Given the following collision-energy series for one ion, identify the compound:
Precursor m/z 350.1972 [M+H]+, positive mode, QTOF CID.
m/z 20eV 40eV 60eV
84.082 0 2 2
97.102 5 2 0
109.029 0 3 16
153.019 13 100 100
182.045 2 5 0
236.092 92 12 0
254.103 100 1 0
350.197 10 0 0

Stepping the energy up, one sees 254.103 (C12H16NO5+) lose its lead to 153.019 (C7H5O4+).
What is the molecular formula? C19H27NO5. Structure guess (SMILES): Cc1cc(C(=O)N2CCC(OC3CCC(C)CC3)CC2)oc1C(=O)O.
